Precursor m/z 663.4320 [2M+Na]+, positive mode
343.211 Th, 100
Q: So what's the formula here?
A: C17H28N4O2
Q: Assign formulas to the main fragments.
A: 343.211 C17H28N4NaO2+
Q: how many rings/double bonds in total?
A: 6
Q: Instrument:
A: Bruker timsTOF Pro 2
Q: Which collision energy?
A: 60 eV
Q: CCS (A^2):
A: 252.0
